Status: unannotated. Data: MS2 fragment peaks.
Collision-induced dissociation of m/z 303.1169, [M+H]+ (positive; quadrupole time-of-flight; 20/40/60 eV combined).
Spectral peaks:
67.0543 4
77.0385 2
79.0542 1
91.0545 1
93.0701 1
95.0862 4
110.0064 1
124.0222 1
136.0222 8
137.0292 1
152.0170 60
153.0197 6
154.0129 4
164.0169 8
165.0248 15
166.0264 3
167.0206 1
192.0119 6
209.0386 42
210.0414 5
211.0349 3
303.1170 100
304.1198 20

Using [M+H]+, the arithmetic 303.1169 - 1.0073 gives 302.1096 Da for M.
At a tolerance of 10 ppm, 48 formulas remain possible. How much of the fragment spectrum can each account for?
C13H19FN2O3S -1.4 ppm, 78%
C16H18N2O2S +2.4 ppm, 78%
C9H15FN8OS +7.5 ppm, 59%
Candidate C16H18N2O2S preferred (+2.4 ppm, RDBE 9); candidates such as C13H19FN2O3S achieve the same coverage only with more heteroatom kinds.
Identify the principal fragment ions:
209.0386 C9H9N2O2S+, loss of C7H10
192.0119 C9H6NO2S+, loss of C7H13N
165.0248 C8H7NOS+, loss of C8H12NO
164.0169 C8H6NOS+, loss of C8H13NO
152.0170 C7H6NOS+, loss of C9H13NO
136.0222 C7H6NS+, loss of C9H13NO2
95.0862 C7H11+, loss of C9H8N2O2S
67.0543 C5H7+, loss of C11H12N2O2S
These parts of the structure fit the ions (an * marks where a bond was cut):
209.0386 *NC(=O)Cn1ccc(=O)c2sccc21
192.0119 *C(=O)Cn1ccc(=O)c2sccc21
165.0248 *Cn1ccc(=O)c2sccc21
164.0169 *Cn1ccc(=O)c2sccc21
Structure: O=C(Cn1ccc(=O)c2sccc21)NC(C1CC1)C1CC1 (C16H18N2O2S).
